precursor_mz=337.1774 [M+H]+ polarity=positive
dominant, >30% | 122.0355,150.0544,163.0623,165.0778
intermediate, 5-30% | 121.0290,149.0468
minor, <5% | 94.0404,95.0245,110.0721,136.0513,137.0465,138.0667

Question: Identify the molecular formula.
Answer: C18H20N6O
Question: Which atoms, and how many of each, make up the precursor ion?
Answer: C18H21N6O+
Question: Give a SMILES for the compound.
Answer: O=C(Nc1cnc(N(C)C)nc1)N1CCc2c(CC#N)cccc2C1
Question: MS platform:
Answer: Bruker timsTOF Pro 2
Question: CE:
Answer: 60 eV
Question: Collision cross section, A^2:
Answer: 179.7
